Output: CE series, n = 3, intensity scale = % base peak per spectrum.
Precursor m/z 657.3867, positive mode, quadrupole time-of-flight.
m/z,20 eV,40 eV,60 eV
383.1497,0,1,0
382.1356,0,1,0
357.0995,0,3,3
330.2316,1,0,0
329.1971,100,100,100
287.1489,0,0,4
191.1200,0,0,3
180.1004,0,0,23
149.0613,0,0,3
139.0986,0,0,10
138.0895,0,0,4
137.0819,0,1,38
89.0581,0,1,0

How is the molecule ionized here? [2M+H]+. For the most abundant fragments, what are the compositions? 329.1971 C18H25N4O2+; 139.0986 C6H11N4+; 137.0819 C6H9N4+. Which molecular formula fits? C18H24N4O2. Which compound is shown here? 2-[2-methyl-5-(propan-2-yl)phenoxy]-1-{3-methyl-5H,6H,7H,8H-[1,2,4]triazolo[4,3-a]pyrazin-7-yl}ethan-1-one. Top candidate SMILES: Cc1ccc(C(C)C)cc1OCC(=O)N1CCn2c(C)nnc2C1.
